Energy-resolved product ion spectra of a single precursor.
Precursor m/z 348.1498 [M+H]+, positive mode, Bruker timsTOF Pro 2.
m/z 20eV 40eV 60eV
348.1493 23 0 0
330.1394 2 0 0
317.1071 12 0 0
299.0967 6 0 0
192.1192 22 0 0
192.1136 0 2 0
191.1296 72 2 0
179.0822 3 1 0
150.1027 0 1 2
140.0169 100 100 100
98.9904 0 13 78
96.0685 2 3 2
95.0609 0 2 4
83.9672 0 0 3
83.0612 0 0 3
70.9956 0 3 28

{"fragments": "317.1071 C15H17N4O2S+, 191.1296 C10H15N4+, 140.0169 C6H6NOS+", "formula": "C16H21N5O2S", "smiles": "Cc1nsc(C)c1C(=O)NC1CCC(=O)N(C)C1c1ccnn1C"}
